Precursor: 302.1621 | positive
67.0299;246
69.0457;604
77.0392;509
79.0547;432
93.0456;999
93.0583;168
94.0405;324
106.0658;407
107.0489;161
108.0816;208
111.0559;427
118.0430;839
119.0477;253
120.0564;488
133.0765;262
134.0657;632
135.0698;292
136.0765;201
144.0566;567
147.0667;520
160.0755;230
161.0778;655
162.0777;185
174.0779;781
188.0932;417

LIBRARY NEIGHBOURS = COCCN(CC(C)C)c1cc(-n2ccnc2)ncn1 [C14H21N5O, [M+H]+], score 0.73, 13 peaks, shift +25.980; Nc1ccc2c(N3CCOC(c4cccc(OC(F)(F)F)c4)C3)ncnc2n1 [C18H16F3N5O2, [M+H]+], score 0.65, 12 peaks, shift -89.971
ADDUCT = [M+H]+
FORMULA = C15H19N5O2
SMILES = C1N(c2cc(-n3ccnc3)ncn2)CCOC12CCOCC2
NAME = 4-[6-(1H-imidazol-1-yl)pyrimidin-4-yl]-1,9-dioxa-4-azaspiro[5.5]undecane
INSTRUMENT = Bruker timsTOF Pro 2
COLLISION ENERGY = 60 eV
